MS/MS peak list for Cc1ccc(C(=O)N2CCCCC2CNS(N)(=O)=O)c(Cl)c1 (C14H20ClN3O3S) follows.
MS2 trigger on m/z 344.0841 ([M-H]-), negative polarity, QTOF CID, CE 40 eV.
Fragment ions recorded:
Ion m/z, Abundance
61.972, 3
77.965, 100
78.973, 46
79.981, 71
94.992, 96
218.061, 3
229.133, 3
